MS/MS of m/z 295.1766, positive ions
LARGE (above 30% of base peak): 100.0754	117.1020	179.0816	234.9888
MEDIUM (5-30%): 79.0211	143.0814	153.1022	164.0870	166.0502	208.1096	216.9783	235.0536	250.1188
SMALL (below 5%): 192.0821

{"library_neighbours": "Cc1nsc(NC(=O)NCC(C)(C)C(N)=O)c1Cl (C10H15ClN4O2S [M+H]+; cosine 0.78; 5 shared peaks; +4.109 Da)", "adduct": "[M+H]+", "candidate_formulas": "C14H22N4O3 (+0.5 ppm), C12H24F2N4S (+1.2 ppm), C14H30O2S2 (+2.0 ppm), C13H26O7 (+5.0 ppm); 7 CHNOPSFCl formulas within 5 ppm", "formula": "C14H22N4O3", "fragments": "179.0816 C9H11N2O2+, 153.1022 C8H13N2O+, 143.0814 C6H11N2O2+, 117.1020 C5H13N2O+, 100.0754 C5H10NO+", "instrument": "Orbitrap ID-X", "collision_energy": "NCE 30"}
